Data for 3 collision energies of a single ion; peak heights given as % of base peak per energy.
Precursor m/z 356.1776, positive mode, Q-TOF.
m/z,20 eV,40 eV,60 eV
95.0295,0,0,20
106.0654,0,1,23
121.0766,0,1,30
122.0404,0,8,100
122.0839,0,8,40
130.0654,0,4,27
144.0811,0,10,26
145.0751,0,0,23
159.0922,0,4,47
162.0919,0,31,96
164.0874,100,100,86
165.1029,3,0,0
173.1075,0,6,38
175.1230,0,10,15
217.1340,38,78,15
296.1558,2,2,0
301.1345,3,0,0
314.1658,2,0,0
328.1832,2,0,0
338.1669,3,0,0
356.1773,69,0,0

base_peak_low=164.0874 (C10H11FN+); base_peak_high=122.0404 (C7H5FN+)
{"adduct": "[M+H]+", "fragments": "217.1340 C13H17N2O+; 175.1230 C11H15N2+; 173.1075 C11H13N2+; 164.0874 C10H11FN+; 162.0919 C10H12NO+; 159.0922 C10H11N2+; 145.0751 C9H9N2+; 144.0811 C10H10N+", "formula": "C20H22FN3O2", "smiles": "CC(=O)N(C)c1cccc(NC2CCCN(c3ccccc3F)C2=O)c1"}
